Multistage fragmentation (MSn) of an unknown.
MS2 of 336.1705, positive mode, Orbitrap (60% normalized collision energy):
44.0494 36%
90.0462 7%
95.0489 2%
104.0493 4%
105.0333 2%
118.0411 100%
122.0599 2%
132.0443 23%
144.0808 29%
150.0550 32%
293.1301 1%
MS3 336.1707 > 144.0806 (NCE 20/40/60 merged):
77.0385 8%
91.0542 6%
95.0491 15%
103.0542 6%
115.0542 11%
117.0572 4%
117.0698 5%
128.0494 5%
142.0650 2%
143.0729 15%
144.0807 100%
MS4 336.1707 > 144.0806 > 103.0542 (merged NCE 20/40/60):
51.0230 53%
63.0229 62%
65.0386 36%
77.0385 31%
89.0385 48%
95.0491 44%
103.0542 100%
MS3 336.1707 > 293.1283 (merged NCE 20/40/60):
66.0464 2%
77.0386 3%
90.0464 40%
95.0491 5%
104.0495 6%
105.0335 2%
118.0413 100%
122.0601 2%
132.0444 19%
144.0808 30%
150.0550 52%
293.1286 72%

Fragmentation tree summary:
C20H22N3O2+ -(C10H12N2O2)-> C10H10N+ -(C2H3N)-> C8H7+
C20H22N3O2+ -(C2H5N)-> C18H17N2O2+
1. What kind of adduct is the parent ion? [M+H]+
2. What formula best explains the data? C20H21N3O2
3. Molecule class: Indoles and derivatives / N-alkylindoles
4. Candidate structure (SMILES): C(c1ccc(C(=O)NO)cc1)n1c2c(c3ccccc31)CN(C)CC2
5. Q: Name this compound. Tubastatin A
